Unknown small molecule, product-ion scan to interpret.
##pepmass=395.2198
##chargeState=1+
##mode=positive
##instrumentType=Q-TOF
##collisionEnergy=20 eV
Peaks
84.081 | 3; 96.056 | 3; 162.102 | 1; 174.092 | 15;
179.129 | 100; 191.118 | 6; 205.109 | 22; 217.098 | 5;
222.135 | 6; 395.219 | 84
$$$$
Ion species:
[M+H]+
Mass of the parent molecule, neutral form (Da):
394.2117
Identify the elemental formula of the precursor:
C21H27N6O2+
Which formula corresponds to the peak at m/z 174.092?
C11H12NO+
Which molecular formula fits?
C21H26N6O2
How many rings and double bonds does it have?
12
Proposed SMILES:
C(Cc1c[nH]c2cccc(OC)c12)NC(=O)N1CCC(Nc2cccnn2)CC1
